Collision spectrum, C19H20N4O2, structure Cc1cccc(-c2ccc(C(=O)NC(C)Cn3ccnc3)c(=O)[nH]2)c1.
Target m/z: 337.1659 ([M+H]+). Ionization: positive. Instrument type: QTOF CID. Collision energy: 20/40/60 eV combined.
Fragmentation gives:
129.0704	6
139.0549	2
142.0658	8
156.0815	3
166.0658	13
168.0701	4
183.0921	2
192.0690	7
193.0766	20
211.0873	100
212.0821	26
269.1293	94
337.1653	5
